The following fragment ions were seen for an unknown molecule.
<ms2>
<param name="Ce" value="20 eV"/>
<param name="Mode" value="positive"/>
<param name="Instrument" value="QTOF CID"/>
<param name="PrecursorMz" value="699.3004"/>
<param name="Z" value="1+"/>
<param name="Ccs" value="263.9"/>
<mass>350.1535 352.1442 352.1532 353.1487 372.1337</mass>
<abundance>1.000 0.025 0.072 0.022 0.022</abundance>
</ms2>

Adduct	[2M+H]+
Formula	C17H23N3O3S
Smiles	C1CCC1c1nnc(CS(=O)(=O)Cc2cc(C)ccc2OC)n1C
